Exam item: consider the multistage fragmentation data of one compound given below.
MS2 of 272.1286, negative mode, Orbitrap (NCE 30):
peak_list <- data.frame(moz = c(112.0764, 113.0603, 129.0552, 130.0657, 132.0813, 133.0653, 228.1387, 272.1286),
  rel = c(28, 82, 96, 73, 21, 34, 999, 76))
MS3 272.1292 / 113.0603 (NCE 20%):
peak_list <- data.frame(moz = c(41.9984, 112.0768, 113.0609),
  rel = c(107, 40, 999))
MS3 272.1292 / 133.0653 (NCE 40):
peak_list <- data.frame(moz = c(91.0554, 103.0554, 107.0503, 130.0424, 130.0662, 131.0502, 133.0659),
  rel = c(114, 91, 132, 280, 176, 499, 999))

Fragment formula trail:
C16H18NO3-, minus C7H9NO2 gives C9H9O-
What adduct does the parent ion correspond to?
[M-H]-
Identify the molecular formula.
C16H19NO3
Structure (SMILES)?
CCC1(C(=O)N2CCc3c(cccc3C(=O)O)C2)CC1
